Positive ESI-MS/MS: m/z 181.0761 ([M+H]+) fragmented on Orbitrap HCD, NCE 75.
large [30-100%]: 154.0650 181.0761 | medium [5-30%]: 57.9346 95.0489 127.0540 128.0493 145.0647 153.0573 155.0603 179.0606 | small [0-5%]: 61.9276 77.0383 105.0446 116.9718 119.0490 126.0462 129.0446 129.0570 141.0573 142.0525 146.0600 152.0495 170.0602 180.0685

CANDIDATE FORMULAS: C12H8N2 (+0.4 ppm)
FORMULA: C12H8N2
SMILES: c1cnc2c(c1)ccc1cccnc12
NAME: 1,10-phenanthroline
